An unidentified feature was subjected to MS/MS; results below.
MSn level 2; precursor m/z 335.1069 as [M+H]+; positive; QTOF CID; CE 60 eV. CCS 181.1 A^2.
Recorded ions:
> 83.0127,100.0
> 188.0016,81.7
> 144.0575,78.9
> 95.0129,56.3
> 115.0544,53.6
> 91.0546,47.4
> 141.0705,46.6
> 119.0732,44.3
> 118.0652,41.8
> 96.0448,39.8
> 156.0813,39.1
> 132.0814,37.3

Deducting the [M+H]+ adduct from the precursor gives 335.1069 - 1.0073 = 334.0996 Da.
Of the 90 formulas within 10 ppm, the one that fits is C16H18N2O4S (+2.7 ppm, RDBE 9).
Annotated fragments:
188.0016 C6H6NO4S+, loss of C10H13N
144.0575 C10H8O+, loss of C6H11N2O3S
119.0732 C8H9N+, loss of C8H10NO4S
118.0652 C8H8N+, loss of C8H11NO4S
115.0544 C9H7+, loss of C7H12N2O4S
95.0129 C5H3O2+, loss of C11H16N2O2S
91.0546 C7H7+, loss of C9H12N2O4S; benzyl/tropylium
Pieces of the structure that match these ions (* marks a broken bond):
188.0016 *C(=O)c1coc(S(=O)(=O)NC)c1
119.0732 *c1cccc2c1N(*)CC2
118.0652 *c1cccc2c1N(*)CC2
115.0544 *Cc1cccc(CC)c1*
Best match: CCc1cccc2c1N(C(=O)c1coc(S(=O)(=O)NC)c1)CC2 [C16H18N2O4S]
Other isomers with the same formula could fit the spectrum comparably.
